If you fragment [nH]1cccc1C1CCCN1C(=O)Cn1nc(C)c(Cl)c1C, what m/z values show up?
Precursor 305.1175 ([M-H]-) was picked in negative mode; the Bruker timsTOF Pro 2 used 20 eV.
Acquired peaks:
mz,intensity,formula
118.0661,28,C8H8N-
143.0366,6,
186.0444,100,C7H9ClN3O-
305.1164,85,C15H18ClN4O-
CCS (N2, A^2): 185.8
